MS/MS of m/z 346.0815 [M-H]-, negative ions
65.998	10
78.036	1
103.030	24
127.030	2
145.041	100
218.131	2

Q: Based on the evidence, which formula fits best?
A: C17H12F3N3O2
Q: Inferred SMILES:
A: c1c(C)cc(C(F)(F)F)cc1NC(=O)c1cc(-c2cccnc2)on1
Q: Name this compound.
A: N-[3-methyl-5-(trifluoromethyl)phenyl]-5-(pyridin-3-yl)-1,2-oxazole-3-carboxamide
Q: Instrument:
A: Bruker timsTOF Pro 2
Q: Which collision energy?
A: 40 eV
